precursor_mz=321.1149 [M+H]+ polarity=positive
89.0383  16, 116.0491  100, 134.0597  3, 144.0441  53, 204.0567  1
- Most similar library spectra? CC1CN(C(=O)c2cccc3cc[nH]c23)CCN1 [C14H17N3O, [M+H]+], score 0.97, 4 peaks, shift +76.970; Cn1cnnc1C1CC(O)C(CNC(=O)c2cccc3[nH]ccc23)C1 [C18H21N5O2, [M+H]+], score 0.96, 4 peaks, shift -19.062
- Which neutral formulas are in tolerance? C18H13FN4O (+0.9 ppm), C10H20N6O2S2 (-4.0 ppm), C9H19ClF2N4O4 (+4.2 ppm), C8H19F2N4O5P (+4.7 ppm); 32 CHNOPSFCl formulas within 5 ppm
- Molecular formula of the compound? C18H13FN4O
- Which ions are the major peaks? 144.0441 C9H6NO+, 116.0491 C8H6N+, 89.0383 C7H5+
- Which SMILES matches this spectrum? Cc1c(C#N)cccc1C(=O)Nc1cn[nH]c1-c1ccccc1F
- Instrument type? Orbitrap ID-X
- Energy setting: NCE 60
